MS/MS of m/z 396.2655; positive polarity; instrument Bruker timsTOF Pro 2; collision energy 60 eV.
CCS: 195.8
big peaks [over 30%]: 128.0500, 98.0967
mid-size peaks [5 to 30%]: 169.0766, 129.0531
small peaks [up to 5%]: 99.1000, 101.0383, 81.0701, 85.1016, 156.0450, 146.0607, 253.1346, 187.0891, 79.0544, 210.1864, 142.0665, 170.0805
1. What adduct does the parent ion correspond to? [M+H]+
2. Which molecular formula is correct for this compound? C24H33N3O2
3. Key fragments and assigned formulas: 169.0766 C11H9N2+, 128.0500 C9H6N+, 98.0967 C6H12N+
4. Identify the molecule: N-[1-(3-ethylpentanoyl)azepan-4-yl]-N-methylisoquinoline-1-carboxamide
5. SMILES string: CCC(CC)CC(=O)N1CCCC(N(C)C(=O)c2nccc3ccccc23)CC1
